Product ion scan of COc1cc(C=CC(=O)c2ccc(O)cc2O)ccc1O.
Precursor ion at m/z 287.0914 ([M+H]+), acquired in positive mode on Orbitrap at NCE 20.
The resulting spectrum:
weak (up to 5%)	145.0280	155.0335	269.0807
medium (5 to 30%)	137.0230	163.0386
strong (over 30%)	177.0543	287.0911
